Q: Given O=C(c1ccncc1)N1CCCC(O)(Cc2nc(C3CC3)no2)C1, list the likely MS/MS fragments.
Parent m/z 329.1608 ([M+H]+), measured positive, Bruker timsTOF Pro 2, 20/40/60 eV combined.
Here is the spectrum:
30-100%: 329.1616 [C17H21N4O3+]	106.0289 [C6H4NO+]	311.1508 [C17H19N4O2+]	78.0340 [C5H4N+]
5-30%: 205.0977 [C11H13N2O2+]	201.1025 [C12H13N2O+]	80.0496 [C5H6N+]
